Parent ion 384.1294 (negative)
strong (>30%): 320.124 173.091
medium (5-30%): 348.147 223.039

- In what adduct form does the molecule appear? [M+Cl]-
- Neutral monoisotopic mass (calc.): 349.1602
- Possible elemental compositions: C18H21F2N3O2 (-0.5 ppm), C21H23N3S (-3.6 ppm), C10H22F3N5O5 (+7.7 ppm), C20H28ClNS (-8.9 ppm); 50 CHNOPSFCl formulas within 10 ppm
- Molecular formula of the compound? C18H21F2N3O2
- Which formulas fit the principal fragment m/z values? 173.091 C8H11F2N2-
- Proposed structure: CC(C)Cn1ncc(C(=O)NC2CCOc3ccccc32)c1C(F)F
- Exam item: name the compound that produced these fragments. 5-(difluoromethyl)-N-(3,4-dihydro-2H-1-benzopyran-4-yl)-1-(2-methylpropyl)-1H-pyrazole-4-carboxamide
- Which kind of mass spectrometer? Bruker timsTOF Pro 2
- CE: 40 eV
- Collision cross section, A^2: 192.4
